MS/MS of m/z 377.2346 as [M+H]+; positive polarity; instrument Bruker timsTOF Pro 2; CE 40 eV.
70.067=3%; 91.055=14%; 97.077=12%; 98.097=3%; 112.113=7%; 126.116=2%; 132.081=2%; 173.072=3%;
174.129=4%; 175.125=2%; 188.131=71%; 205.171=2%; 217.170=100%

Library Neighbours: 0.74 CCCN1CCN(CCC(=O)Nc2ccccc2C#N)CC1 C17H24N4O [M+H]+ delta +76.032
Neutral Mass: 376.2263
Candidate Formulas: C20H29FN4O2 (-0.3 ppm), C23H28N4O (+2.7 ppm), C15H27F3N8 (-10.0 ppm); 38 CHNOPSFCl formulas within 10 ppm
Formula: C23H28N4O
Fragments: 217.170 C14H21N2+; 188.131 C12H16N2+; 174.129 C12H16N+; 112.113 C7H14N+; 91.055 C7H7+
Diagnostic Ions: 91.055 = benzyl/tropylium
Groups: tertiary amine, benzene ring, piperazine, pyrimidine
Smiles: CCC1CN(CCc2nc3ccccc3c(=O)[nH]2)CCN1Cc1ccccc1
Name: 2-[2-(4-benzyl-3-ethylpiperazin-1-yl)ethyl]-3,4-dihydroquinazolin-4-one
